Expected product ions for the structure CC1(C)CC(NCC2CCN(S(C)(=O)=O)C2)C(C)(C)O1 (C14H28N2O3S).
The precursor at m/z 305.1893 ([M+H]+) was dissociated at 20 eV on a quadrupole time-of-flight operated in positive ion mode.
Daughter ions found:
- 30-100%: 249.1270 / 305.1889
- 5-30%: 102.0914 / 231.1157 / 251.1250 / 84.0807
CCS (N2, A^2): 168.3
